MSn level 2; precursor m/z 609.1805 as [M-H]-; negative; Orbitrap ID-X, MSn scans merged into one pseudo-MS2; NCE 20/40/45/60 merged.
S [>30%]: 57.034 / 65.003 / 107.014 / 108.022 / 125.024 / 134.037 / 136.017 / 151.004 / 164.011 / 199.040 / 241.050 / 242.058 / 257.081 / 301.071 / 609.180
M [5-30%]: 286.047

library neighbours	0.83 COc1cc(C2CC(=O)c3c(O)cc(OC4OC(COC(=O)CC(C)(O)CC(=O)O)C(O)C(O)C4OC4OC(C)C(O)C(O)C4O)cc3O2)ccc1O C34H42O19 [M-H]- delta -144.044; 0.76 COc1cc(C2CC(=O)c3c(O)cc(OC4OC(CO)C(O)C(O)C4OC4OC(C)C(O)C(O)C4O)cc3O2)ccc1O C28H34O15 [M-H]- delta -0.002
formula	C28H34O15
fragments	301.071 C16H13O6-, 257.081 C15H13O4-, 242.058 C14H10O4-, 164.011 C8H4O4-, 151.004 C7H3O4-
class	Flavonoid glycosides
np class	Shikimates and Phenylpropanoids; Flavonoids
name	Neohesperidin
smiles	COc1ccc(C2CC(=O)c3c(O)cc(OC4OC(CO)C(O)C(O)C4OC4OC(C)C(O)C(O)C4O)cc3O2)cc1O
reported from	Citrus reticulata, Citrus deliciosa, Citrus maxima, Citrus japonica, among others
